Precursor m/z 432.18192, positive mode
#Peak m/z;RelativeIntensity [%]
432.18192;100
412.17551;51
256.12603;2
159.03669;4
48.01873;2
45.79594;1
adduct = [M+H]+
formula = C19H22F5N5O
precursor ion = C19H23F5N5O+
fragments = 412.17551 C19H22F4N5O+, 159.03669 C6H5F2N2O+
smiles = CN(CC1CCN(C(=O)c2cn(C)nc2C(F)F)CC1)c1cc(C(F)(F)F)ccn1
instrument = Orbitrap ID-X
collision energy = NCE 20
